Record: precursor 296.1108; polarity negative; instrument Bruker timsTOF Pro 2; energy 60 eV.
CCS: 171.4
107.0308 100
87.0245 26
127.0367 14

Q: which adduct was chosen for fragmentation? [M-H]-. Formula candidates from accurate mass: C15H17F2NO3 (+1.4 ppm), C18H19NOS (-2.2 ppm), C12H18F3NO4 (-2.4 ppm); 28 CHNOPSFCl formulas within 10 ppm. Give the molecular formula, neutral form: C15H17F2NO3. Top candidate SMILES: O=C(O)CC1CCCCN1C(=O)c1ccc(C(F)F)cc1.
